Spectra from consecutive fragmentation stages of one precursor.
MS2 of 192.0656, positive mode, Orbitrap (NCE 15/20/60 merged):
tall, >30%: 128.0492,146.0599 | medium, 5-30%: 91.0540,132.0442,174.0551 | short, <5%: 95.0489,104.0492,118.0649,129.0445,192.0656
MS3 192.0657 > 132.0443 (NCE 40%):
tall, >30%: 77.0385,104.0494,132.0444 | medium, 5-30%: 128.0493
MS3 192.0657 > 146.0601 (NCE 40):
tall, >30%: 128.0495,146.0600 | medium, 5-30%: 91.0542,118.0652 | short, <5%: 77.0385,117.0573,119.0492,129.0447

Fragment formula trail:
C10H10NO3+ -(C2H4O2)-> C8H6NO+
C10H10NO3+ -(CH2O2)-> C9H8NO+
1. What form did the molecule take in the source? [M+H]+
2. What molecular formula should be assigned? C10H9NO3
3. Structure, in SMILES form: O=C(O)CC1C(=O)Nc2ccccc21
4. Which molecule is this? Oxindole-3-acetic acid
